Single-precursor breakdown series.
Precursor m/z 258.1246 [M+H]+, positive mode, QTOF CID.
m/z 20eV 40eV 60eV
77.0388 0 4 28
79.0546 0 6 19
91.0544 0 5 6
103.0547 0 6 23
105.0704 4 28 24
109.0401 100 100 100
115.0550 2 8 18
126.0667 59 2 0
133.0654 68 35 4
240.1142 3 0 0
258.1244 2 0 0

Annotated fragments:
133.0654 C9H9O+, 126.0667 C5H8N3O+, 115.0550 C9H7+, 109.0401 C5H5N2O+, 105.0704 C8H9+, 103.0547 C8H7+, 79.0546 C6H7+, 77.0388 C6H5+
Proposed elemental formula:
C14H15N3O2
Structure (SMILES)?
c12ccccc1C(NC(=O)c1ccn(C)n1)C(O)C2
